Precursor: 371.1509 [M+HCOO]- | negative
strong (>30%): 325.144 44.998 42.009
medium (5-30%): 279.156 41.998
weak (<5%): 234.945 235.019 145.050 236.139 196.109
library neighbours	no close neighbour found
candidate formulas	C15H25F3O2S (-0.1 ppm), C13H22N6O2S (+0.6 ppm), C8H23ClN10S (+3.2 ppm), C18H24F2OS (+3.4 ppm); 23 CHNOPSFCl formulas within 5 ppm
formula	C13H22N6O2S
rdbe	6
groups	amide; urea; thioether
smiles	[N-]=[N+]=NCCCNC(=O)CCCCC1SCC2NC(=O)NC21
name	N-(3-Azidopropyl)biotinamide
instrument	Orbitrap ID-X, MSn scans merged into one pseudo-MS2
collision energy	NCE 15/20/40/60 merged
